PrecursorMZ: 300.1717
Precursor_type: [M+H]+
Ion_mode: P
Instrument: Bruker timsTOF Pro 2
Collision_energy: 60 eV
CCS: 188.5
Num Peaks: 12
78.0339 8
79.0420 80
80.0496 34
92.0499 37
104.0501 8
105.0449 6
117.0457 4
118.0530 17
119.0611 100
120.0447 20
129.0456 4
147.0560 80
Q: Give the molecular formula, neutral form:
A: C17H21N3O2
Q: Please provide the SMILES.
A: CC1(C)CCCCC1NC(=O)c1cc(-c2ccncc2)on1
Q: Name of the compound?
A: N-(2,2-dimethylcyclohexyl)-5-(pyridin-4-yl)-1,2-oxazole-3-carboxamide
